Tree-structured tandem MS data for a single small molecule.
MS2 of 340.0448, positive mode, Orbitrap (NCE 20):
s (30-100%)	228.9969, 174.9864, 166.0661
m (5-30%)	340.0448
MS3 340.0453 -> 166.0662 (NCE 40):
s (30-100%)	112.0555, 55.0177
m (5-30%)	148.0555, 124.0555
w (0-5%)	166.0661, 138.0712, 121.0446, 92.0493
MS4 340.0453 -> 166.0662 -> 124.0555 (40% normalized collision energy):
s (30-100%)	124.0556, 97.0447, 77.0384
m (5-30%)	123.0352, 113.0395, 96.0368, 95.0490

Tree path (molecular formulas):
C14H16BrFN3O+ -(C5H7BrN2)-> C9H9FNO+ -(C2H2O)-> C7H7FN+
By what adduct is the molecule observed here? [M+H]+. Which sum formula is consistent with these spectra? C14H15BrFN3O. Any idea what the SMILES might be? Cc1nn(CCC(=O)Nc2ccc(F)cc2)c(C)c1Br.
